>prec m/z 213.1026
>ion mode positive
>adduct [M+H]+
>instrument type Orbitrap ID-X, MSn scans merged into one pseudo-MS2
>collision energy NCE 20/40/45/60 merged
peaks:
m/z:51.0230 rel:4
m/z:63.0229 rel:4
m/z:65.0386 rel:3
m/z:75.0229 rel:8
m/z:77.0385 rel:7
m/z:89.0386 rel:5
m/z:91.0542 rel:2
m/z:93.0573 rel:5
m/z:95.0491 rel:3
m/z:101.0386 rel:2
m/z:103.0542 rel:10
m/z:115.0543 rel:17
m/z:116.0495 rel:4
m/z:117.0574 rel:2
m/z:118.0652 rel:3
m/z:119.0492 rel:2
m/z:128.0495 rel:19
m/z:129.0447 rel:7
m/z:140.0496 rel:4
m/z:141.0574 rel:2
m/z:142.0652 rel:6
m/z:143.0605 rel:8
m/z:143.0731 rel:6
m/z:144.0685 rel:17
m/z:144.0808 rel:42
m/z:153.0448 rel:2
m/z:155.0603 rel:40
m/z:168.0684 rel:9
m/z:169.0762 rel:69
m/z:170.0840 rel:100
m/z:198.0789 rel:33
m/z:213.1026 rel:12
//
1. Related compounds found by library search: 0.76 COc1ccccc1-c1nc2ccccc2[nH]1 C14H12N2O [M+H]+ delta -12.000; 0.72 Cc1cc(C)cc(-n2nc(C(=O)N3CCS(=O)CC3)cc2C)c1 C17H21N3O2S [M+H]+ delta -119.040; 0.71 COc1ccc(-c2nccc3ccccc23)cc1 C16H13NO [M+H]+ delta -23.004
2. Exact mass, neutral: 212.0950
3. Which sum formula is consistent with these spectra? C13H12N2O
4. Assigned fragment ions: 198.0789 C12H10N2O+; 170.0840 C11H10N2+; 169.0762 C11H9N2+; 168.0684 C11H8N2+; 155.0603 C10H7N2+; 77.0385 C6H5+
5. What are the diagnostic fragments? 77.0385 = phenyl
6. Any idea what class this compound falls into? Harmala alkaloids
7. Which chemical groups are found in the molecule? methoxy; benzene ring; pyridine; indole
8. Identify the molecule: Harmine
9. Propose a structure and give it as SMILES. COc1ccc2c(c1)[nH]c1c(C)nccc12
10. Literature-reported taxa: Peganum harmala, Passiflora incarnata, Peganum nigellastrum, Banisteriopsis caapi, among others
